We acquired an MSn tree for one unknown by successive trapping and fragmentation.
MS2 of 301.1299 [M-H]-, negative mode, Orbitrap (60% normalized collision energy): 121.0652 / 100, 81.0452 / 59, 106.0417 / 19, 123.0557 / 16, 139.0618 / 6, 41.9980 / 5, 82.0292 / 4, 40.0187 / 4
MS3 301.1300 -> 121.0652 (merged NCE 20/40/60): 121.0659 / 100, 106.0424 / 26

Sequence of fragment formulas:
C15H17N4O3- -(C7H8N4O2)-> C8H9O-
Elemental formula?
C15H18N4O3
Q: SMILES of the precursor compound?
CCc1ccc(OCC(=O)NNC(=O)c2cc(C)[nH]n2)cc1
Compound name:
N'-[(4-ethylphenoxy)acetyl]-3-methyl-1H-pyrazole-5-carbohydrazide
